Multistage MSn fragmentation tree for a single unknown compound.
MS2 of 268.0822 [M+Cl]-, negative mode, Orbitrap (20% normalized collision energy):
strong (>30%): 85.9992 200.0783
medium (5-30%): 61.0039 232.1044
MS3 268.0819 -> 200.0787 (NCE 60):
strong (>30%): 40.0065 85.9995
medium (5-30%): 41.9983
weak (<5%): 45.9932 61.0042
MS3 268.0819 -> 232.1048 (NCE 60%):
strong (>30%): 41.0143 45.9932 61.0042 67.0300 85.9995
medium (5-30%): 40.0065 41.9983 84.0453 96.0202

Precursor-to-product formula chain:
C7H15ClN5O4- -(CH5ClO)-> C6H10N5O3-
C7H15ClN5O4- -(ClH)-> C7H14N5O4-
FORMULA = C7H15N5O4
CLASS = Amino acids, peptides, and analogues
SMILES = COC(=O)C(N)CCCN=C(N)N[N+](=O)[O-]
